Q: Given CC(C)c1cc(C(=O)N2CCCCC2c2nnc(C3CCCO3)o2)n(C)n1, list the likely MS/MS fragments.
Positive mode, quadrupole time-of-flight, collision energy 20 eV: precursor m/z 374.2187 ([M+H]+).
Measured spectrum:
151.087(61) C8H11N2O+, 234.161(77) C13H20N3O+, 291.146(6), 374.219(100) C19H28N5O3+
Collision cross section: 194.8
